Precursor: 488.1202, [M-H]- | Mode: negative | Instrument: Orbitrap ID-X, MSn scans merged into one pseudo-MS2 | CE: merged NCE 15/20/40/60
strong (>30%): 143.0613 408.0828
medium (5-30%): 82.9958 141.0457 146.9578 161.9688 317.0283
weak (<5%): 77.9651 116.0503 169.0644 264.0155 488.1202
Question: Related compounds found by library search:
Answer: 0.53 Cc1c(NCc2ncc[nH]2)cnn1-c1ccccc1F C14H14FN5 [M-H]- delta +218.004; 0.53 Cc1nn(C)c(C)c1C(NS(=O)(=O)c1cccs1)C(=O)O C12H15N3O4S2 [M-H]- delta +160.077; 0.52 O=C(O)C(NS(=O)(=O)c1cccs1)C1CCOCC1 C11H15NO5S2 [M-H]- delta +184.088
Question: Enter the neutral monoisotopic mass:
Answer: 489.1293
Question: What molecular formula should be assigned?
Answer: C25H23N5O2S2
Question: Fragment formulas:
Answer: 317.0283 C14H11N3O2S2-; 169.0644 C10H7N3-; 161.9688 C4H4NO2S2-; 146.9578 C4H3O2S2-; 143.0613 C9H7N2-; 141.0457 C9H5N2-; 116.0503 C8H6N-; 82.9958 C4H3S-
Question: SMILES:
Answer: N#Cc1ccc2c(c1)CN(S(=O)(=O)c1cccs1)C(Cc1ccccc1)CN2Cc1cnc[nH]1
